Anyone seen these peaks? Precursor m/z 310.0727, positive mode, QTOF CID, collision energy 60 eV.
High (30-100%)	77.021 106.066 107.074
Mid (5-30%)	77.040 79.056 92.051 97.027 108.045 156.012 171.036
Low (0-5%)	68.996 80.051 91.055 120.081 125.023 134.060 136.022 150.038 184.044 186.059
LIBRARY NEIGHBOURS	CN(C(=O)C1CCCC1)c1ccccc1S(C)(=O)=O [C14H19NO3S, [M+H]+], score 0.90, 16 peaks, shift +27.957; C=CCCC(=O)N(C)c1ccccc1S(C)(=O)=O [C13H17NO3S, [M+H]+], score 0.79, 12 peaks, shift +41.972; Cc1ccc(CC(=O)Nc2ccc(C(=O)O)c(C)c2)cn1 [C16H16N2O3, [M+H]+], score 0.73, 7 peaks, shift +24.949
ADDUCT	[M+H]+
FORMULA	C12H14F3NO3S
FRAGMENTS	97.027 C3H4F3+, 77.021 C3H3F2+
SMILES	CN(C(=O)CCC(F)(F)F)c1ccccc1S(C)(=O)=O
